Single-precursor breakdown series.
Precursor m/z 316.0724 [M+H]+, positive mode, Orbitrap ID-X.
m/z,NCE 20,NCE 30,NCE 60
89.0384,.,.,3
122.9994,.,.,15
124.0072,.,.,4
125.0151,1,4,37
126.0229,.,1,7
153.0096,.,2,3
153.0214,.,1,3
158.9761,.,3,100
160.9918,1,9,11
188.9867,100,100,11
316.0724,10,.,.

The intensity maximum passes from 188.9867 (C8H7Cl2O+) at low energy to 158.9761 (C7H5Cl2+) at high energy.
Main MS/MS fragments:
188.9867 C8H7Cl2O+; 160.9918 C7H7Cl2+; 158.9761 C7H5Cl2+; 125.0151 C7H6Cl+; 122.9994 C7H4Cl+
Identify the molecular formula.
C12H15Cl2N5O
Structure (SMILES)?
CCCn1nnc(NCc2cc(Cl)cc(Cl)c2OC)n1
